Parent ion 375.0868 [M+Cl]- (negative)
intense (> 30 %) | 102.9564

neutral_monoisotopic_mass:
340.1172
Best-fit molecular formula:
C17H16N4O4
Instrument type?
Orbitrap ID-X
Collision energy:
30% (normalized)
